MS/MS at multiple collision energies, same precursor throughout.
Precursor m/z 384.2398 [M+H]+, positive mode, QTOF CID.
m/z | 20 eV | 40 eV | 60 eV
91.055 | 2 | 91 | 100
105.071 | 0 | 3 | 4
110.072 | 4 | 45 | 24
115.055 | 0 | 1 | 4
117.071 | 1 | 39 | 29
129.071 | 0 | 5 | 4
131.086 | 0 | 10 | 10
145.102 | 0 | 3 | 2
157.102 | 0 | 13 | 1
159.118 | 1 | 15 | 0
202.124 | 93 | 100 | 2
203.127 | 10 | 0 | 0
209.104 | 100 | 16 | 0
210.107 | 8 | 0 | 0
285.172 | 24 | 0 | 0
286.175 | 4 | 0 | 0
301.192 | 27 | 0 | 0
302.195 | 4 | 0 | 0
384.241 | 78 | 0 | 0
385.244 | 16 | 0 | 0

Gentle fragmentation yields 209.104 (C9H13N4O2+) as the main ion, while stronger fragmentation makes 91.055 (C7H7+) the main ion.
{"fragments": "301.192 C18H25N2O2+; 209.104 C9H13N4O2+; 202.124 C13H16NO+; 159.118 C12H15+; 157.102 C12H13+; 131.086 C10H11+; 117.071 C9H9+; 110.072 C5H8N3+", "formula": "C21H29N5O2", "smiles": "COC1CC(c2nncn2C)N(C(=O)N2CCC(Cc3ccccc3)CC2)C1"}
